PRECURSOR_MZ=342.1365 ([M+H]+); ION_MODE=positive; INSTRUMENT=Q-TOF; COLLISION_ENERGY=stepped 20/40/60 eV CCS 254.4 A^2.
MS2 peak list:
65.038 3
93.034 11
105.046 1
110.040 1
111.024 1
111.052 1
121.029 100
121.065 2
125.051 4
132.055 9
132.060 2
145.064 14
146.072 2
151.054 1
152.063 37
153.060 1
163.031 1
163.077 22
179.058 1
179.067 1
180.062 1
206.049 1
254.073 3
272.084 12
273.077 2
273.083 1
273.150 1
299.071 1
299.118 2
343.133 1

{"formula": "C17H16FN5O2", "smiles": "CC(C)Oc1ccccc1C(=O)Nc1cc(-n2cnnn2)ccc1F"}
